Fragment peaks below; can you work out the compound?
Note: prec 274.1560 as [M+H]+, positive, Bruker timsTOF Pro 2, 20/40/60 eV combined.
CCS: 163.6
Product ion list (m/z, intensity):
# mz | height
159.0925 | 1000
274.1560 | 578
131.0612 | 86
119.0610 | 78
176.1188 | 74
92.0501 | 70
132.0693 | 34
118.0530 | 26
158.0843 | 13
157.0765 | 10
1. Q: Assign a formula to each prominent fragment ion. 159.0925 C10H11N2+; 131.0612 C8H7N2+; 119.0610 C7H7N2+
2. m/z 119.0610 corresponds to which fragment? C7H7N2+
3. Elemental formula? C15H19N3O2
4. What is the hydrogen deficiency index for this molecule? 8
5. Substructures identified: amide; benzene ring; imidazole
6. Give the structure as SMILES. CCC(NC(=O)C1CCOC1)c1nc2ccccc2[nH]1
